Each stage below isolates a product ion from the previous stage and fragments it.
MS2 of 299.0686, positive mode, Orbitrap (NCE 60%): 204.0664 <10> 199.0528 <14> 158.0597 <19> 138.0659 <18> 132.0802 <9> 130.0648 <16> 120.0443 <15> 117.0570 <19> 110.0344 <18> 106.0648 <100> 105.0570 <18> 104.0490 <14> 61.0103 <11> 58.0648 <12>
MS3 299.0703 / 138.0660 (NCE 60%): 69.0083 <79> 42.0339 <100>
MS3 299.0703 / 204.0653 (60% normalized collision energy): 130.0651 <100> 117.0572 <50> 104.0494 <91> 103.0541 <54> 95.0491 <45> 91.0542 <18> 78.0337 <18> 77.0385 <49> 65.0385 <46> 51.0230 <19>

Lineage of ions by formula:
C12H15N2O5S+, minus CH5NO2S gives C11H10NO3+
ADDUCT	[M+H]+
FORMULA	C12H14N2O5S
SMILES	CNS(=O)(=O)c1ccc(N2CC(C(=O)O)CC2=O)cc1
